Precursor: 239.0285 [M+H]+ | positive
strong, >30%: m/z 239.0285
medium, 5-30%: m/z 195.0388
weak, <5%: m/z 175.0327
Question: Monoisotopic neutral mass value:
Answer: 238.0212
Question: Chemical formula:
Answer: C10H7FN2O2S
Question: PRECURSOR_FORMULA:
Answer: C10H8FN2O2S+
Question: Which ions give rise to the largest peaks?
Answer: 195.0388 C9H8FN2S+
Question: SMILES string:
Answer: O=C(O)c1ccc(Nc2nccs2)cc1F
Question: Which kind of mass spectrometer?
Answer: Orbitrap ID-X
Question: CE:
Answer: NCE 20
